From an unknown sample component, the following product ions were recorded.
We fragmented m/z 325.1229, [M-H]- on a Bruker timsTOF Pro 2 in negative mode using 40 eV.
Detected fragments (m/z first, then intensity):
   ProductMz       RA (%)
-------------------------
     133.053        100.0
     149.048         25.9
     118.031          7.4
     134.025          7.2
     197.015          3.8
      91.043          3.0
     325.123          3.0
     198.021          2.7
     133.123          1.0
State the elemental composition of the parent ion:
C15H21N2O4S-
Fragment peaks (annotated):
197.015 C8H7NO3S-, 133.053 C8H7NO-, 118.031 C7H4NO-, 91.043 C6H5N-
Q: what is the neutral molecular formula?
C15H22N2O4S
Which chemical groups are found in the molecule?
amide, alcohol, sulfonamide, benzene ring, piperidine
Which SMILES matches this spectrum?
CC(=O)Nc1ccc(S(=O)(=O)N2CCCCC2C(C)O)cc1
